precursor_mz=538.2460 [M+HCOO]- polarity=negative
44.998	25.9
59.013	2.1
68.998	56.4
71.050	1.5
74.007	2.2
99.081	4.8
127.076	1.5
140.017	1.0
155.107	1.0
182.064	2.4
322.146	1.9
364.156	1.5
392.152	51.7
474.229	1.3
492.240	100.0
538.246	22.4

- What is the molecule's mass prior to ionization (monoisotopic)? 493.2498
- Which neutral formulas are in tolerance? C17H38F3N7O2S2 (-0.5 ppm), C21H43Cl2F2N3OS (+1.2 ppm), C26H39NO6S (-4.1 ppm); 87 CHNOPSFCl formulas within 5 ppm
- Give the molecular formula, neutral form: C26H39NO6S
- Determine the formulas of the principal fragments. 492.240 C26H38NO6S-
- Compound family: Epothilones and analogues
- What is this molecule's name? Epothilone A
- Which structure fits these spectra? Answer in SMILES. CC(=Cc1csc(C)n1)C1CC2OC2CCCC(C)C(O)C(C)C(=O)C(C)(C)C(O)CC(=O)O1
- Has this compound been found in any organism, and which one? Sorangium cellulosum
- Instrument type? Orbitrap ID-X
- CE: stepped or merged NCE 15/20/60
